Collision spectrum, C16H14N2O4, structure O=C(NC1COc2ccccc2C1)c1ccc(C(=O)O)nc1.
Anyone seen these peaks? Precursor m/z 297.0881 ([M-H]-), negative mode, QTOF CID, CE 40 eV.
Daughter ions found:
Mz <- c(121.0409, 147.0563, 78.0358, 119.0502, 120.0448, 93.0353, 253.0976, 131.0497, 133.0300, 194.0620, 106.0438)
y <- c(100, 75, 51, 40, 19, 17, 13, 8, 7, 3, 2)
assignment <- c("C6H5N2O-", "C8H7N2O-", "C5H4N-", "C8H7O-", NA, "C6H5O-", "C15H13N2O2-", "C9H7O-", NA, NA, "C7H6O-")
CCS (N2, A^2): 169.1
